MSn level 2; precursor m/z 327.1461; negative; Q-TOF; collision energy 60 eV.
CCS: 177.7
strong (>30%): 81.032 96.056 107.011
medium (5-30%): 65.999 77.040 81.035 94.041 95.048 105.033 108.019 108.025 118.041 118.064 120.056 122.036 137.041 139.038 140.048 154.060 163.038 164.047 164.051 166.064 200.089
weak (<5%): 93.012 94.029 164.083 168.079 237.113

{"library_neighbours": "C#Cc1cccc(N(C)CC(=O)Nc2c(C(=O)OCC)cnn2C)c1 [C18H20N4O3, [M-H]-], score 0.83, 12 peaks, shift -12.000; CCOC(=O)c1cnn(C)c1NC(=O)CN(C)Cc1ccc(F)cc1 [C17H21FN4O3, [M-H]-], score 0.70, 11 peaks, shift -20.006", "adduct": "[M-H]-", "formula": "C17H20N4O3", "name": "ethyl 5-[2-(2,3-dihydro-1H-indol-1-yl)acetamido]-1-methyl-1H-pyrazole-4-carboxylate", "smiles": "CCOC(=O)c1cnn(C)c1NC(=O)CN1CCc2ccccc21"}
